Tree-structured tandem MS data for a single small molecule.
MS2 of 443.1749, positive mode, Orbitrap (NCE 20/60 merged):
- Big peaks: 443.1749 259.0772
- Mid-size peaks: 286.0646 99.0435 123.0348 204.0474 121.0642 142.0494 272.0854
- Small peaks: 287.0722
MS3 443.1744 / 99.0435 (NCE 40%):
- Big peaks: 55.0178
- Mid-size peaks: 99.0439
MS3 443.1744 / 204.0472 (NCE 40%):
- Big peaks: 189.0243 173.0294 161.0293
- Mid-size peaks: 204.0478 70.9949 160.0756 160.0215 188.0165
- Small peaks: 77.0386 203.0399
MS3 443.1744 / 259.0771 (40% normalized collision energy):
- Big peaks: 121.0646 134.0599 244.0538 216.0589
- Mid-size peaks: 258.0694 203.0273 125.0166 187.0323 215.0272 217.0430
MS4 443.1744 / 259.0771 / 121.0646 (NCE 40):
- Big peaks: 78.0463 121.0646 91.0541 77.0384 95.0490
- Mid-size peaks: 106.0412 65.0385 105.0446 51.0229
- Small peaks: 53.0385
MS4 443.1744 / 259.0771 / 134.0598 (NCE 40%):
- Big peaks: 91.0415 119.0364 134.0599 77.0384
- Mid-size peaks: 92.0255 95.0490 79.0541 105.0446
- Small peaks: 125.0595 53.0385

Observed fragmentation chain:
C22H27N4O4S+, minus C17H20N4O2S gives C5H7O2+
C22H27N4O4S+, minus C9H14NO3 gives C13H13N3OS+, minus C5H5N2S gives C8H8NO+
{"adduct": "[M+H]+", "formula": "C22H26N4O4S", "class": "Organoheterocyclic compounds > Azoles", "smiles": "COc1ccc(-n2c(N(C)C)nc3cc(C(=O)N4CCC5(CC4)OCCO5)sc32)cc1"}
